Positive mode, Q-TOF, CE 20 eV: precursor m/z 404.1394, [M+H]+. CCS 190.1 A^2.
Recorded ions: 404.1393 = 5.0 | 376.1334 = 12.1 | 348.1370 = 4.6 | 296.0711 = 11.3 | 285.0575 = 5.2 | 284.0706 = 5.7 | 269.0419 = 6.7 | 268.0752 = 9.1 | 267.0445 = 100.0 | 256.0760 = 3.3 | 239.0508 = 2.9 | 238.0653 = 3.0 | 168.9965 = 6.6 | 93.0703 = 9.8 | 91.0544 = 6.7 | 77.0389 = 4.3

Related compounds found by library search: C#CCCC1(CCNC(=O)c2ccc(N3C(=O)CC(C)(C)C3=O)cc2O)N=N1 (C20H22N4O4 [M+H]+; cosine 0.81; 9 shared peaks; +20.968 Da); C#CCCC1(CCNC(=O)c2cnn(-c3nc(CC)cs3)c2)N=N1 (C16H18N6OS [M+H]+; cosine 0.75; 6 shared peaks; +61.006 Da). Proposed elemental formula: C18H21N5O4S. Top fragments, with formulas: 376.1334 C18H22N3O4S+, 296.0711 C12H14N3O4S+, 267.0445 C11H11N2O4S+. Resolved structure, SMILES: S(=O)(=O)(c1cccc(C(=O)NCCC2(CCC#C)N=N2)c1)N1CCNC(=O)C1.
